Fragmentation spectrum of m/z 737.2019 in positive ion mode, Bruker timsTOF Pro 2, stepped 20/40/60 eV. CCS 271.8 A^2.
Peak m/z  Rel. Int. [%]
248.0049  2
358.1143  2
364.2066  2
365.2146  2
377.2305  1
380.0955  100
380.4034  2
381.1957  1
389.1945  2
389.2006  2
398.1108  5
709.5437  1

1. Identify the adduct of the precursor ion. [2M+Na]+
2. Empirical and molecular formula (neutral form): C16H23NO4S2
3. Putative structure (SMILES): S(C)(=O)(=O)c1ccc(S(=O)(=O)N2CC=C(C(C)(C)C)CC2)cc1
